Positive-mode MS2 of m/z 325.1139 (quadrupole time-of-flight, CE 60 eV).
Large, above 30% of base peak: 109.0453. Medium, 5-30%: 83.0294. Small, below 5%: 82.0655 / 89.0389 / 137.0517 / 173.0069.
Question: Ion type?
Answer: [M+H]+
Question: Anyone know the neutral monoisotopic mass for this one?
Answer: 324.1056
Question: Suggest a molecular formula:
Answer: C14H17FN4O2S
Question: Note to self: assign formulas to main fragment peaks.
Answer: 109.0453 C7H6F+
Question: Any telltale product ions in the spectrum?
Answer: 109.0453 = fluorobenzyl
Question: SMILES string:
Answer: Cc1cc(S(=O)(=O)N2CCCC(n3ccnn3)C2)ccc1F
